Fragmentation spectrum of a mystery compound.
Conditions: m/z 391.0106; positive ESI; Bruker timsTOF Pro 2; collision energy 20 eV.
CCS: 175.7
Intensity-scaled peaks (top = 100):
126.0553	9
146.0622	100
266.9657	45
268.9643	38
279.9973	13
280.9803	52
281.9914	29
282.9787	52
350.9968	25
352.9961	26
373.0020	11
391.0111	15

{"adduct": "[M+H]+", "formula": "C14H13BrF2N2O4", "smiles": "COC(=O)C1=C(C)NC(=O)NC1c1cc(Br)ccc1OC(F)F", "name": "methyl 4-[5-bromo-2-(difluoromethoxy)phenyl]-6-methyl-2-oxo-1,2,3,4-tetrahydropyrimidine-5-carboxylate"}
